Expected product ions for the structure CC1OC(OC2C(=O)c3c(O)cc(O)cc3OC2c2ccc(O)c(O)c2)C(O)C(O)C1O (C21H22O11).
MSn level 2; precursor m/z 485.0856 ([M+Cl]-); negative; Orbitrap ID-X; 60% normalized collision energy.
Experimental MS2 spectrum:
{"peaks": [[151.003,100],[285.040,43],[151.039,37],[107.013,29],[152.011,28],[125.024,27],[150.031,21],[178.998,19],[65.003,11],[180.005,8],[175.039,6],[83.013,6],[177.018,5],[123.045,5],[153.018,5],[217.050,5]]}
